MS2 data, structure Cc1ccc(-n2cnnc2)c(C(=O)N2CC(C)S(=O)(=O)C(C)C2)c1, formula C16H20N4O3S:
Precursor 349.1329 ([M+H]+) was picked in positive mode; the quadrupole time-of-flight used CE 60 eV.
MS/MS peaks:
77.040: 0.24;
89.039: 0.05;
103.055: 0.05;
104.050: 0.93;
116.050: 0.12;
130.066: 0.05;
131.061: 0.17;
132.069: 0.07;
143.061: 0.05;
144.045: 0.31;
159.056: 1.00;
186.067: 0.24
CCS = 175.8
